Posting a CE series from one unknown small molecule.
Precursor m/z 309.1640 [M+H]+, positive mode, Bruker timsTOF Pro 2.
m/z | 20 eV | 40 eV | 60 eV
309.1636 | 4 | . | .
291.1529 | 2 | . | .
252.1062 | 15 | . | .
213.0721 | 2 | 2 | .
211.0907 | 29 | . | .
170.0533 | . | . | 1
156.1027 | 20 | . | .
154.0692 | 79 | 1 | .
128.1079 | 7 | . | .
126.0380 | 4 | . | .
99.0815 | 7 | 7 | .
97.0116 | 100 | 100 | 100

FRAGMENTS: 252.1062 C13H18NO2S+; 211.0907 C10H15N2OS+; 156.1027 C8H14NO2+; 154.0692 C8H12NS+; 97.0116 C5H5S+
FORMULA: C16H24N2O2S
SMILES: CC(C)(C)CC(=O)NCC(=O)N(Cc1ccsc1)C1CC1
NAME: N-({cyclopropyl[(thiophen-3-yl)methyl]carbamoyl}methyl)-3,3-dimethylbutanamide
